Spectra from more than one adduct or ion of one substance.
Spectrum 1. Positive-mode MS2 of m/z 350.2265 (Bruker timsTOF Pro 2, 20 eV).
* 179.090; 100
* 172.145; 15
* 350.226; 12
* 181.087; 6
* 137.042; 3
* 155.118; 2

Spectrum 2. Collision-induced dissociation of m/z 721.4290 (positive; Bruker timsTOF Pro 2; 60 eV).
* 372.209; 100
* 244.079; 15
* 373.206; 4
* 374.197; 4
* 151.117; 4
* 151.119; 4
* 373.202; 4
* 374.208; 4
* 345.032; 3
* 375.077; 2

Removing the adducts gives 349.2192 from 350.2265 as [M+H]+; 349.2199 from 721.4290 as [2M+Na]+.
FORMULA: C19H31N3OS
FRAGMENTS: from the [M+H]+ precursor, 179.090 C11H15S+, 172.145 C8H18N3O+, 137.042 C8H9S+
NAME: 3-[(dimethylamino)methyl]-N-{1-[4-(propan-2-ylsulfanyl)phenyl]ethyl}pyrrolidine-1-carboxamide
SMILES: CC(C)Sc1ccc(C(C)NC(=O)N2CCC(CN(C)C)C2)cc1
